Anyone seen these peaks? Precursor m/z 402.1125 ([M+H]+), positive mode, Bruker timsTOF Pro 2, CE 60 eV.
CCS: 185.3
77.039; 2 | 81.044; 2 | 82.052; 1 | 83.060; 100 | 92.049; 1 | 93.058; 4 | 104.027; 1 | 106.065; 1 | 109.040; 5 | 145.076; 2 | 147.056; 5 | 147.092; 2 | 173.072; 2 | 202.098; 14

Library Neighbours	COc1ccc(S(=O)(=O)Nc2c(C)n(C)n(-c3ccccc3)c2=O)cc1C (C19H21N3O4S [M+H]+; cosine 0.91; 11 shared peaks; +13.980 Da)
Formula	C19H19N3O5S
Precursor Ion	C19H20N3O5S+
Fragments	202.098 C11H12N3O+, 109.040 C5H5N2O+, 83.060 C4H7N2+
Rdbe	12
Name	methyl 3-[(1,5-dimethyl-3-oxo-2-phenyl-2,3-dihydro-1H-pyrazol-4-yl)sulfamoyl]benzoate
Smiles	COC(=O)c1cccc(S(=O)(=O)Nc2c(C)n(C)n(-c3ccccc3)c2=O)c1
